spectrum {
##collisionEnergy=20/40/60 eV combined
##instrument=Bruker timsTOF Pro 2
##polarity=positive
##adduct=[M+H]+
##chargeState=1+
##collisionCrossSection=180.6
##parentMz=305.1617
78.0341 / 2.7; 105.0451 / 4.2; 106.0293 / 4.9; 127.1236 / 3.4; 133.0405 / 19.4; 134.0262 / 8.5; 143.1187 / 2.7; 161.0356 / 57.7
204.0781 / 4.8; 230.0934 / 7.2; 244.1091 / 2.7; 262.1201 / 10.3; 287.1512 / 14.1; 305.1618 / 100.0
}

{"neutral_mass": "304.1535", "candidate_formulas": "C15H20N4O3 (+2.9 ppm), C15H28O2S2 (+4.4 ppm), C14H24O7 (+7.3 ppm); 21 CHNOPSFCl formulas within 10 ppm", "formula": "C15H20N4O3", "fragments": "287.1512 C15H19N4O2+, 161.0356 C8H5N2O2+, 133.0405 C7H5N2O+", "rdbe": "8", "smiles": "Cc1noc2ncc(C(=O)N3CCN(CC(C)O)CC3)cc12"}
